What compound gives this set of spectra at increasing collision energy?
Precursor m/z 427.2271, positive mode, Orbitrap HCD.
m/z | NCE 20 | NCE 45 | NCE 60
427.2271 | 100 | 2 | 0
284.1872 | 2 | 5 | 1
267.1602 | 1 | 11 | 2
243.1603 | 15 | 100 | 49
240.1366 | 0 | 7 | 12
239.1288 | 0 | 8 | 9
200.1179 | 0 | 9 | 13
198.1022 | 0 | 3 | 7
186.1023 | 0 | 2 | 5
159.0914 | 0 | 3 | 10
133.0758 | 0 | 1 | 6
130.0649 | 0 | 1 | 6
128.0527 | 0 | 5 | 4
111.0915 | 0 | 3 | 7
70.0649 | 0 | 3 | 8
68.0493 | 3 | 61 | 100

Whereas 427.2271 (C22H31N6OS+) is the most intense fragment under gentle conditions, 68.0493 (C4H6N+) prevails under harsh ones.
ADDUCT	[M+H]+
FORMULA	C22H30N6OS
CLASS	Carboxylic acids and derivatives / Amino acids, peptides, and analogues
SMILES	Cc1cc(N2CCN(C3CNC(C(=O)N4CCSC4)C3)CC2)n(-c2ccccc2)n1
NAME	Teneligliptin
